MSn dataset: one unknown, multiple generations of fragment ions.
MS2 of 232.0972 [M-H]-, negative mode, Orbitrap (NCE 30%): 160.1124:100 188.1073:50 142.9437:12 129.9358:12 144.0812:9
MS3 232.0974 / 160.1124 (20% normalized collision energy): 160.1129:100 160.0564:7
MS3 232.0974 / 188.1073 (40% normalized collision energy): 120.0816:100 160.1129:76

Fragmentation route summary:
C13H14NO3-, minus C2O3 gives C11H14N-
C13H14NO3-, minus CO2 gives C12H14NO-
formula: C13H15NO3
smiles: Cc1ccc(N2CCC(C(=O)O)C2=O)cc1C
